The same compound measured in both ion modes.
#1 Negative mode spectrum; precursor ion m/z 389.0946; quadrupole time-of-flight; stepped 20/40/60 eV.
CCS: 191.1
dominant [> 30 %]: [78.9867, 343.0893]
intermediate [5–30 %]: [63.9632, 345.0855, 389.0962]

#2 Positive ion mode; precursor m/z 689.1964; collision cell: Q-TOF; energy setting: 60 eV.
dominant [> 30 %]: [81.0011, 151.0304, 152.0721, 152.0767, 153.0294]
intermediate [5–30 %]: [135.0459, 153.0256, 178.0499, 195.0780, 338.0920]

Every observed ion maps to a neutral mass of 344.0964 from 389.0946 as [M+HCOO]-, 344.0946 from 689.1964 as [2M+H]+.
formula	C15H21ClN2O3S
fragments	from the [M+HCOO]- precursor, 343.0893 C15H20ClN2O3S-, 78.9867 CH3O2S-, 63.9632 O2S-
smiles	CC(CCS(C)(=O)=O)NC(=O)NC1CCc2cc(Cl)ccc21
name	1-(5-chloro-2,3-dihydro-1H-inden-1-yl)-3-(4-methanesulfonylbutan-2-yl)urea
